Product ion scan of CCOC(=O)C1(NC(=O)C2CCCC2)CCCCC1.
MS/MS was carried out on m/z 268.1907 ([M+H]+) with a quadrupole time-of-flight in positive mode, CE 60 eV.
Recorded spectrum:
67.0542;25 C5H7+
69.0702;390 C5H9+
77.0382;27 C6H5+
79.0542;153 C6H7+
81.0697;442 C6H9+
98.0966;1000 C6H12N+
127.0759;48 C7H11O2+
Collision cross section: 162.7
